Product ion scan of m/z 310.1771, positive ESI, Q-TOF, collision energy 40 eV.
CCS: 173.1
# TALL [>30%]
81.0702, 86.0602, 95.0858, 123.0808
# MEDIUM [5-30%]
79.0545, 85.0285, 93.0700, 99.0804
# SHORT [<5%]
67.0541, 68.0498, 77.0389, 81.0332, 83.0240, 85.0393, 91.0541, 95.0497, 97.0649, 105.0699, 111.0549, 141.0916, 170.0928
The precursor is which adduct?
[M+H]+
Which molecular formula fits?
C15H23N3O4
Enter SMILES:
Cc1noc(C2CC(O)CN2C(=O)CCC2CCC(C)O2)n1
